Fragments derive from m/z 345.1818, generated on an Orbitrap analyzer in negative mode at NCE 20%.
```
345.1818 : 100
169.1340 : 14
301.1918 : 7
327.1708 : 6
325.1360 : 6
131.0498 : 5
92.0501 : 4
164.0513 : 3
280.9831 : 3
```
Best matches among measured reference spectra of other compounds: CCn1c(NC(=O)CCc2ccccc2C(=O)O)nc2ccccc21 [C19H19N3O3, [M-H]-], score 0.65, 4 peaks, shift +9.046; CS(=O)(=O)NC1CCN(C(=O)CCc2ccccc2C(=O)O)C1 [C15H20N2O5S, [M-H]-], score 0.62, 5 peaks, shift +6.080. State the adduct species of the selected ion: [M-H]-. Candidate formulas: C19H26N2O4 (-0.5 ppm), C9H24F2N8O4 (+0.6 ppm), C16H30ClF3O2 (+1.3 ppm), C19H32ClFS (-1.9 ppm); 21 CHNOPSFCl formulas within 5 ppm. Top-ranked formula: C19H26N2O4. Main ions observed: 327.1708 C19H23N2O3-, 301.1918 C18H25N2O2-, 169.1340 C9H17N2O-. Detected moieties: carboxylic acid; amide; benzene ring; piperidine. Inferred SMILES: CC(C)C(=O)NC1CCCN(C(=O)CCc2ccccc2C(=O)O)C1.
